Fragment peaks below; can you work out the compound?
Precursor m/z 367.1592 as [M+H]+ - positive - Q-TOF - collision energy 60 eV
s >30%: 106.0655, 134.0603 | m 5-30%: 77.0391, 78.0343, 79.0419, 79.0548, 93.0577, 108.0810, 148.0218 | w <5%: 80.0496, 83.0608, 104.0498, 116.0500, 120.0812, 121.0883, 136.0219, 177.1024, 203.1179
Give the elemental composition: C20H22N4OS
Structure, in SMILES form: CCc1cnccc1C(=O)N1CCN(Cc2nc3ccccc3s2)CC1
